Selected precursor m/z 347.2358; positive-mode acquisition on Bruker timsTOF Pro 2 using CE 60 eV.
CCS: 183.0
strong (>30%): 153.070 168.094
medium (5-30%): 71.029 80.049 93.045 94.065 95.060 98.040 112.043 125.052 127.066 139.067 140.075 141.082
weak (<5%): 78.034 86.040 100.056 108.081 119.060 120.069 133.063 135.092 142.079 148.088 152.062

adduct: [M+H]+
neutral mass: 346.2281
formula: C18H27FN6
smiles: CCc1ncnc(N(C)CC2CCCN(C)C2c2cnn(C)c2)c1F
